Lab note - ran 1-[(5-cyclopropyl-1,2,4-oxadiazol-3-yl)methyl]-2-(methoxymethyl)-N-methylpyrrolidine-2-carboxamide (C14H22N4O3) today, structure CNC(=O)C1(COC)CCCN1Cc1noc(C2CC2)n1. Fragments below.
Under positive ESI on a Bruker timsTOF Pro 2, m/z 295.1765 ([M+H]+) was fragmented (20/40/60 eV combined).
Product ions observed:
80.0496[2] [C5H6N+]; 82.0650[19] [C5H8N+]; 85.0648[3] [C5H9O+]; 96.0808[6] [C6H10N+]; 98.0602[4] [C5H8NO+]; 110.0601[3] [C6H8NO+]; 114.0917[100] [C6H12NO+]; 126.0917[16] [C7H12NO+]; 136.0873[5] [C7H10N3+]; 153.1026[15] [C8H13N2O+]; 185.1291[44] [C9H17N2O2+]; 236.1398[16] [C12H18N3O2+]; 295.1759[4] [C14H23N4O3+]
